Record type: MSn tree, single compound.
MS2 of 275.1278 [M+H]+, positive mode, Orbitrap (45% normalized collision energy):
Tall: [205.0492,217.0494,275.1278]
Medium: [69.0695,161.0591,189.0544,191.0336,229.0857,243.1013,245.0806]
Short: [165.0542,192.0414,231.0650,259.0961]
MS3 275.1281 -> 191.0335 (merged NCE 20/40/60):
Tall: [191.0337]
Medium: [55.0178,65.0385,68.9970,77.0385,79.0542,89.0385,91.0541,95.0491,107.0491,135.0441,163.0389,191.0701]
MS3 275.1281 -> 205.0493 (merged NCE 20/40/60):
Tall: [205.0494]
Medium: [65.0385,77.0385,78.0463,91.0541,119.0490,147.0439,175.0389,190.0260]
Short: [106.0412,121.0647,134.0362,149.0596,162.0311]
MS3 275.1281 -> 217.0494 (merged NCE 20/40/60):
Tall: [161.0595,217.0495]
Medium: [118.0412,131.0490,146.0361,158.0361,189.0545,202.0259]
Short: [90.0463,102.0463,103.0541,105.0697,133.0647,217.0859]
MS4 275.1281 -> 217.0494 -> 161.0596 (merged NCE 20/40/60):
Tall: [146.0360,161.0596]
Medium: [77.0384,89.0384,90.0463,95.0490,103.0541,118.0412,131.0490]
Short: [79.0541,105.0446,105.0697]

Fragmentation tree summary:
C16H19O4+ -(C6H12)-> C10H7O4+
C16H19O4+ -(C5H10)-> C11H9O4+
C16H19O4+ -(C4H10)-> C12H9O4+ -(C2O2)-> C10H9O2+
What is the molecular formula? C16H18O4
What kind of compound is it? Coumarins and derivatives
Proposed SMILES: COc1cc2oc(=O)ccc2c(OC)c1CC=C(C)C
What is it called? Toddaculin
